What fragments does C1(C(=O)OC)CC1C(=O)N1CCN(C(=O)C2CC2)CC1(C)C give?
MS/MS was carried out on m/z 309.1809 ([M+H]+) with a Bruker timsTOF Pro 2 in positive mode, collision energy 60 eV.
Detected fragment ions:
**moderate, 5-30%** 80.050 [C5H6N+], 85.028 [C4H5O2+], 94.025, 94.029 [C5H4NO+], 96.083, 98.096 [C6H12N+], 126.054 [C6H8NO2+], 170.080
**intense, above 30% of base peak** 95.014 [C5H3O2+], 99.045 [C5H7O2+], 110.061 [C6H8NO+], 111.068 [C6H9NO+]
CCS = 254.4
